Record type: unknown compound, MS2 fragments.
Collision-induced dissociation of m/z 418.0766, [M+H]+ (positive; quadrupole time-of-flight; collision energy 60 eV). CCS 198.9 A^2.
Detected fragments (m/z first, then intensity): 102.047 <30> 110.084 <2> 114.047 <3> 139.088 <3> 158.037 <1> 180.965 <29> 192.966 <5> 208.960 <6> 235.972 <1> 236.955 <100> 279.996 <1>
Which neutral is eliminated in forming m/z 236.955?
C9H15N3O
Composition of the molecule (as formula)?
C19H20BrN3O3
RDBE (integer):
11
Which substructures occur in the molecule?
amide, benzene ring, morpholine, furan, pyrazole, aryl bromide
Structure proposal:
Cc1n[nH]c(C)c1C1COCCN1C(=O)c1oc2ccc(Br)cc2c1C
